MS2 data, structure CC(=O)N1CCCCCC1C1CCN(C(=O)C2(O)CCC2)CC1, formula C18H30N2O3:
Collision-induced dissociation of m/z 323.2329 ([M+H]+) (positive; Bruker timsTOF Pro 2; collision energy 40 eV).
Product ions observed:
- 81.070(68)
- 98.097(352)
- 110.061(118)
- 136.112(66)
- 137.133(157)
- 140.107(95)
- 149.134(101)
- 150.129(84)
- 166.160(317)
- 183.186(188)
- 208.170(156)
- 223.183(147)
- 225.196(1000)
- 263.213(142)
- 277.227(200)
- 305.223(462)
